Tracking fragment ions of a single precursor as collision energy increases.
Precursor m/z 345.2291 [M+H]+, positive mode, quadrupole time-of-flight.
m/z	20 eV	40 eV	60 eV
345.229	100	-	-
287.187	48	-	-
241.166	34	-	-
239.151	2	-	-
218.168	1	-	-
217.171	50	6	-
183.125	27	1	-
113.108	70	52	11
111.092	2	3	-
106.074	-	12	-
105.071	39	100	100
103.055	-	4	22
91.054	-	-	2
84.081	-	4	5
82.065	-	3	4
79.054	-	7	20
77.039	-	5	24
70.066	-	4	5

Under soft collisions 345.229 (C19H29N4O2+) leads; under hard collisions 105.071 (C8H9+) leads.
Which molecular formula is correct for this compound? C19H28N4O2. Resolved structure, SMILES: COC(C)c1noc(CN2CCCN(C(C)c3ccccc3)CC2)n1.
